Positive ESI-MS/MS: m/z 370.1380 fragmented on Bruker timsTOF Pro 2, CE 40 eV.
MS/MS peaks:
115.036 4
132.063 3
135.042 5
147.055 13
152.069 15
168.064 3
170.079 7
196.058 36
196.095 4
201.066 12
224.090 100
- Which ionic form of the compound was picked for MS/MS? [M+H]+
- Monoisotopic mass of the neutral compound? 369.1300
- Which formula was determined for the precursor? C17H19F3N3O3+
- What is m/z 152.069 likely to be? C6H9F3N+
- What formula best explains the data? C17H18F3N3O3
- Elucidated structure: O=C(CCn1cnc2ccccc2c1=O)N1CCCC(O)(C(F)(F)F)C1
